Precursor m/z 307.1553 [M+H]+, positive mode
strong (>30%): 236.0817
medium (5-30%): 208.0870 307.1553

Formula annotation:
C18H18N4O
Present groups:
amide, benzene ring, pyridine, pyrrolidine, imidazole
Any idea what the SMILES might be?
O=C(Cn1c(-c2ccccn2)nc2ccccc21)N1CCCC1
Which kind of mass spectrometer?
Orbitrap ID-X
Collision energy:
NCE 15
